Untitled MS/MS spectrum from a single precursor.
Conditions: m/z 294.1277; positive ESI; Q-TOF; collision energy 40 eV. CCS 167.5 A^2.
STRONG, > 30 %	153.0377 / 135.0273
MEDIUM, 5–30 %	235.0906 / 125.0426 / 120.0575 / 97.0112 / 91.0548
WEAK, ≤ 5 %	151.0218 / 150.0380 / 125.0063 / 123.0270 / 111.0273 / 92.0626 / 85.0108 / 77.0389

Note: [M+H]+ assumed; M = 294.1277 - 1.0073 = 293.1204 Da.
Against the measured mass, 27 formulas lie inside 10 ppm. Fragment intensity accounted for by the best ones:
C11H20FN3O3S -1.8 ppm, 70%
C14H19N3O2S +2.1 ppm, 100%
C9H20ClN7S +5.1 ppm, 78%
Best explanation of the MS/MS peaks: C14H19N3O2S (+2.1 ppm, RDBE 7).
With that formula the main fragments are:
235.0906 C12H15N2OS+, loss of C2H5NO
125.0426 C7H9S+, loss of C7H11N3O2
123.0270 C7H7S+, loss of C7H13N3O2
Final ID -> CC(=O)NC(C)(C)c1noc(-c2sccc2C(C)C)n1 | C14H19N3O2S
